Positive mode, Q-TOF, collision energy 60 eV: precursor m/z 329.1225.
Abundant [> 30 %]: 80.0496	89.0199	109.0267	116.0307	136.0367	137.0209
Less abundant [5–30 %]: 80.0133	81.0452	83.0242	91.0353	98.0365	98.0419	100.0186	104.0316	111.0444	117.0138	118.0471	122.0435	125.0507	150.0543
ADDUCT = [M+H]+
FORMULA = C14H15F3N4O2
GROUPS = amide; nitrile; pyrrolidine; trifluoromethyl
SMILES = Cc1noc(C2(C(F)(F)F)CCN(C(=O)C3(C#N)CCC3)C2)n1
NAME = 1-[3-(3-methyl-1,2,4-oxadiazol-5-yl)-3-(trifluoromethyl)pyrrolidine-1-carbonyl]cyclobutane-1-carbonitrile
